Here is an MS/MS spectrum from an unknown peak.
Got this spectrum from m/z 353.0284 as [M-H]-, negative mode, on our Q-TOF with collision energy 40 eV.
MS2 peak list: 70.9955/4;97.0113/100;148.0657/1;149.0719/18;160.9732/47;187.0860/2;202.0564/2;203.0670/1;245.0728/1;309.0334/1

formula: C14H14N2O5S2
groups: carboxylic acid, amide, aniline nitrogen, sulfonamide, benzene ring, thiophene
smiles: CC(=O)Nc1ccc(NS(=O)(=O)c2cc(C)c(C(=O)O)s2)cc1
